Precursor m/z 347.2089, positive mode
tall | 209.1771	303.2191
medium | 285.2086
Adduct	[M+H]+
Neutral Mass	346.2005
Candidate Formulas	C17H31ClN2O3 (-2.0 ppm), C9H28FN8O3P (+3.0 ppm), C18H26N4O3 (+3.3 ppm), C16H28F2N4S (+3.9 ppm), C12H27N8O2P (+6.3 ppm); 27 CHNOPSFCl formulas within 10 ppm
Formula	C18H26N4O3
Fragments	303.2191 C17H27N4O+, 285.2086 C17H25N4+, 209.1771 C11H21N4+
Neutral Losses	CO2 (carbon dioxide) to 303.2191
Smiles	CC(C)c1nc(CC2CCN(C(=O)C3(C(=O)O)CC=CC3)CC2)n[nH]1
Instrument	Bruker timsTOF Pro 2
Collision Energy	20 eV
